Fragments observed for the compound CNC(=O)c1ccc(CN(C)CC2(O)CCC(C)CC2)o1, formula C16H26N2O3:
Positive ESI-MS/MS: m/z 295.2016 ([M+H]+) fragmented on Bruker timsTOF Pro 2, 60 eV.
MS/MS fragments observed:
m/e | RelativeIntensity | label
67.041 | 0.03 | C4H5N+
69.033 | 0.05 | C4H5O+
79.018 | 0.46 | C5H3O+
80.050 | 0.03 | C5H6N+
81.034 | 0.59 | C5H5O+
82.066 | 0.19 | C5H8N+
97.028 | 0.11 | C5H5O2+
110.060 | 1.00 | C6H8NO+
138.056 | 0.15 | C7H8NO2+
Ion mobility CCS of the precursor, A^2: 168.0
